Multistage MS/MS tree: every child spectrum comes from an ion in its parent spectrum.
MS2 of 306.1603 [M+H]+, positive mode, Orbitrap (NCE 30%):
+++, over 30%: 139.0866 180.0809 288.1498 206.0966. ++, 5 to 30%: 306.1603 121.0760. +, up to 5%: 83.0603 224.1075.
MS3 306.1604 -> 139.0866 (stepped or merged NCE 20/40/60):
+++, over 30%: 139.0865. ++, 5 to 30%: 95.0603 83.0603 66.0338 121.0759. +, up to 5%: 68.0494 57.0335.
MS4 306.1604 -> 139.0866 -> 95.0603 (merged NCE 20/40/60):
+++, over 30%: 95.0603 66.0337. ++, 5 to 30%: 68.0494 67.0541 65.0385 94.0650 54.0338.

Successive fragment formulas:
C19H20N3O+ -(C12H9N)-> C7H11N2O+ -(C2H4O)-> C5H7N2+
FORMULA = C19H19N3O
SMILES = Cc1ccn(CC(O)Cn2c3ccccc3c3ccccc32)n1
